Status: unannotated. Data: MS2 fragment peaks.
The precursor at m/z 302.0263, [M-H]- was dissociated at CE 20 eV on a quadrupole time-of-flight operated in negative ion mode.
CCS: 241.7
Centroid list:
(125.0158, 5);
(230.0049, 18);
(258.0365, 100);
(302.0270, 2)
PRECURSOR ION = C12H13ClNO4S-
FRAGMENTS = 258.0365 C11H13ClNO2S-, 230.0049 C9H9ClNO2S-
NEUTRAL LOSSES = CO2 (carbon dioxide) to 258.0365
FORMULA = C12H14ClNO4S
SMILES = CC1(NS(=O)(=O)c2cc(Cl)ccc2C(=O)O)CCC1
